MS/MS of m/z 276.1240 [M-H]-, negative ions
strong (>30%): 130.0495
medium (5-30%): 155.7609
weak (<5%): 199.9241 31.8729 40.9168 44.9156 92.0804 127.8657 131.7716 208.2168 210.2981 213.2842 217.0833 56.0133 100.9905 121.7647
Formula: C15H19NO4
Fragments: 130.0495 C5H8NO3-
Smiles: Cc1ccccc1CCC(=O)N1CCOC(C(=O)O)C1
Instrument: Bruker timsTOF Pro 2
Collision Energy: 60 eV
Ccs: 234.7
